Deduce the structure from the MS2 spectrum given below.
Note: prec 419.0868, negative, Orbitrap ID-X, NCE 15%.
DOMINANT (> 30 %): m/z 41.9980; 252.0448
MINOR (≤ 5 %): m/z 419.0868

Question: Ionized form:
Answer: [M-H]-
Question: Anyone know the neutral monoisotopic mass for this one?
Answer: 420.0926
Question: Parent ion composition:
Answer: C18H19N4O4S2-
Question: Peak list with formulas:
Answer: 252.0448 C10H10N3O3S-, 41.9980 CNO-
Question: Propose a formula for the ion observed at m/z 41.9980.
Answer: CNO-
Question: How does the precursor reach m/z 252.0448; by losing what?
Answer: C8H9NOS
Question: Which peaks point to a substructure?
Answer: 41.9980 = cyanate
Question: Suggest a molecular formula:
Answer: C18H20N4O4S2
Question: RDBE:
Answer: 11
Question: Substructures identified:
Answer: amide, sulfonamide, benzene ring, thiophene
Question: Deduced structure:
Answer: CCC(NC(=O)c1nnc(-c2ccc(S(=O)(=O)N(C)C)cc2)o1)c1cccs1
Question: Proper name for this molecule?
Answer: 5-[4-(DIMETHYLSULFAMOYL)PHENYL]-N-[1-(THIOPHEN-2-YL)PROPYL]-1,3,4-OXADIAZOLE-2-CARBOXAMIDE
